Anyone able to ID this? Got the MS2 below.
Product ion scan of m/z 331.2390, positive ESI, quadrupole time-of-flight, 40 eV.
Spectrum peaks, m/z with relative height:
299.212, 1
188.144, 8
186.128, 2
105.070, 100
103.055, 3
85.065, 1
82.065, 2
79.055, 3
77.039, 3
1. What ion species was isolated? [M+H]+
2. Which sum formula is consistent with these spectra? C20H30N2O2
3. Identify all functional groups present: amide, methoxy, tertiary amine, benzene ring, piperidine
4. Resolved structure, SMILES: COC1(CC(=O)NC2CCN(Cc3ccccc3C)CC2)CCC1
